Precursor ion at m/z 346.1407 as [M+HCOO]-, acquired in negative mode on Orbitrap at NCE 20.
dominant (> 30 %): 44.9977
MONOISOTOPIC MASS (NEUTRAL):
301.1426
Possible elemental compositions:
C16H19N3O3 (-0.5 ppm), C8H23N5O5S (+1.7 ppm), C10H20N7O2P (+2.9 ppm), C10H25Cl2N5O (-3.7 ppm); 15 CHNOPSFCl formulas within 5 ppm
Empirical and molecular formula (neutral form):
C16H19N3O3
How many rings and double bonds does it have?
9
Canonical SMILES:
O=C(NCc1cccnc1-c1ccco1)NC1CCOCC1
